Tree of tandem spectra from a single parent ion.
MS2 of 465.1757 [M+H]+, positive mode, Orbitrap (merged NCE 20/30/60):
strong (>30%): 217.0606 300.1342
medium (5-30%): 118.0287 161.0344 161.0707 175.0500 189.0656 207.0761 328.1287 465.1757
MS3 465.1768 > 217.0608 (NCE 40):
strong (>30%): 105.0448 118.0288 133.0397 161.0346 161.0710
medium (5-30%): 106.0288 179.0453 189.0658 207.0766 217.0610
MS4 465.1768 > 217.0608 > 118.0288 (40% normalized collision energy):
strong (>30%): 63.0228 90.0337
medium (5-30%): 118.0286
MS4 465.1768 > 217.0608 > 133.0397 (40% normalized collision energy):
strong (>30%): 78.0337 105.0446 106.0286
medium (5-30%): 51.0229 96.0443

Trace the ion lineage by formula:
C24H25N4O6+ -(C13H16N2O3)-> C11H9N2O3+ -(C4H5NO2)-> C7H4NO+
C24H25N4O6+ -(C13H16N2O3)-> C11H9N2O3+ -(C4H4O2)-> C7H5N2O+
Formula: C24H24N4O6
Smiles: c1c(NC(=O)C2CCN(C(=O)c3ccc4c(=O)n(CC)c(=O)[nH]c4c3)CC2)ccc2c1OCO2
